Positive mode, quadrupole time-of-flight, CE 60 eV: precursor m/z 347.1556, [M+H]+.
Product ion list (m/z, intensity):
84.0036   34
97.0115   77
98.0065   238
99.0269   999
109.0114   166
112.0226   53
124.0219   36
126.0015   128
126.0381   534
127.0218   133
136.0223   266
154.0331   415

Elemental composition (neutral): C17H22N4O2S. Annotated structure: COc1ccc(N2CCN(C(=O)c3scnc3C(C)C)CC2)nc1.
